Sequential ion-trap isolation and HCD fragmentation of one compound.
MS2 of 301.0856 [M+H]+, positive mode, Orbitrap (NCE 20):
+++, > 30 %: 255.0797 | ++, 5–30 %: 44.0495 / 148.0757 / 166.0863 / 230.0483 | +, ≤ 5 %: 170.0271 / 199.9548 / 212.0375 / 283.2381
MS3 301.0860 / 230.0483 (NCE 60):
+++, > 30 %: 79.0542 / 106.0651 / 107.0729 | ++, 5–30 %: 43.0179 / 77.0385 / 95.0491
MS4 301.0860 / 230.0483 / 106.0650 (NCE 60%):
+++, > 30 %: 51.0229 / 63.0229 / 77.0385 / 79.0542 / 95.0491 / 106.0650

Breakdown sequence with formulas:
C12H17N2O5S+, minus C3H5NO gives C9H12NO4S+, minus C2H4O4S gives C7H8N+
formula: C12H16N2O5S
smiles: CC(=O)Nc1ccc(C)c(S(=O)(=O)N(C)CC(=O)O)c1
